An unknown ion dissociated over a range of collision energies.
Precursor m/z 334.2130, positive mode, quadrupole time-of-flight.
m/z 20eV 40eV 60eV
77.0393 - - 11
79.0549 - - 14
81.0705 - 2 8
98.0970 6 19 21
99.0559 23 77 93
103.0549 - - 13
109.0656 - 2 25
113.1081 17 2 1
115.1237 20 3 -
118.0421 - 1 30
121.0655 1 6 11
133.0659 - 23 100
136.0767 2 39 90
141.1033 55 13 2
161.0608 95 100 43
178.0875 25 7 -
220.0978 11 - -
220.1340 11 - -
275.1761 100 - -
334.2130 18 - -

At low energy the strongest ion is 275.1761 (C16H23N2O2+), but at high energy 133.0659 (C9H9O+) outgrows it.
Question: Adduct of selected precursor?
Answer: [M+H]+
Question: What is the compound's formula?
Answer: C18H27N3O3
Question: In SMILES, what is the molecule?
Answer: COc1ccc(C(CC(=O)N2CCC(N)CC2C)NC(C)=O)cc1
